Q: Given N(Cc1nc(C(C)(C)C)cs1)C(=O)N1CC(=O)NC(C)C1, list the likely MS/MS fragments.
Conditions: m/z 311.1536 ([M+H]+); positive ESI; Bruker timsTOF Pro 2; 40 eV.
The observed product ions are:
0-5% | 93.0706 / 99.0273 / 108.0817 / 121.0890 / 127.0583 / 139.0459 [C7H9NS+]
5-30% | 113.0429 / 113.0720 [C5H9N2O+] / 156.0651 / 197.0750 [C9H13N2OS+]
30-100% | 154.0696 [C8H12NS+]
Ion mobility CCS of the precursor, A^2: 177.3
